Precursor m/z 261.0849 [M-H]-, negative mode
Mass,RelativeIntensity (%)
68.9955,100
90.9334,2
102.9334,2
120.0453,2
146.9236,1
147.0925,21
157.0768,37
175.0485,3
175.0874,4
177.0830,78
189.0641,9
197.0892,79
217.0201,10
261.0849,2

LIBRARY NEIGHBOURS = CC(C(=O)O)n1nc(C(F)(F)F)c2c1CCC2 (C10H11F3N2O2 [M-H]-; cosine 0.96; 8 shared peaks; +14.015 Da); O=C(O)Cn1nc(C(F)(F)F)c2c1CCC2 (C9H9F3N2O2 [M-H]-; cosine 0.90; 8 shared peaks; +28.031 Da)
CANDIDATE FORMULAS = C16H16ClF (-1.1 ppm), C14H12F2N2O (+1.6 ppm), C11H13F3N2O2 (-2.8 ppm), C6H16F2N4O3S (+4.0 ppm); 9 CHNOPSFCl formulas within 5 ppm
FORMULA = C11H13F3N2O2
FRAGMENTS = 197.0892 C10H11F2N2-; 189.0641 C8H8F3N2-; 177.0830 C10H10FN2-; 175.0874 C10H11N2O-; 157.0768 C10H9N2-; 147.0925 C9H11N2-; 68.9955 CF3-
GROUPS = carboxylic acid, pyrazole, trifluoromethyl
SMILES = CCC(C(=O)O)n1nc(C(F)(F)F)c2c1CCC2
INSTRUMENT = Orbitrap ID-X
COLLISION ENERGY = 30% (normalized)
